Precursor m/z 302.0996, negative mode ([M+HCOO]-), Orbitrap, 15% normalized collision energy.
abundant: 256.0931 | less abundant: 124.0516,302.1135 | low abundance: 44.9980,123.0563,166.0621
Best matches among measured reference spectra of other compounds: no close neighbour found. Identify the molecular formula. C10H15N3O5. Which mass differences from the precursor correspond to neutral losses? CH2O2 (formic acid from the adduct) to 256.0931. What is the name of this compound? 5-Methylcytidine. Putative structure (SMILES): Cc1cn(C2OC(CO)C(O)C2O)c(=O)nc1N.
